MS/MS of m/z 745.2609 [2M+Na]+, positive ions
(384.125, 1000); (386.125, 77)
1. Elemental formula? C19H23NO4S
2. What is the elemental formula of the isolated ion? C38H46N2NaO8S2+
3. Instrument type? Bruker timsTOF Pro 2
4. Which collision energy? 20 eV
5. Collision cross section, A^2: 260.9
